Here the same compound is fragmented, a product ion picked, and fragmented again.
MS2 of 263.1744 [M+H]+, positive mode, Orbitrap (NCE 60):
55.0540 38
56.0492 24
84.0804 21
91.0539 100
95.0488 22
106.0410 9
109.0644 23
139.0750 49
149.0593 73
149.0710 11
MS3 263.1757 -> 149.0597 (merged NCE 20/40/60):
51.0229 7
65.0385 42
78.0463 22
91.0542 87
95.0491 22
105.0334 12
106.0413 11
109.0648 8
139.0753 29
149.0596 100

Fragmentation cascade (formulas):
C15H23N2O2+ -(C6H14N2)-> C9H9O2+
{"formula": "C15H22N2O2", "smiles": "C1CNCCC1N(C)C(=O)c1ccc(C)c(OC)c1"}
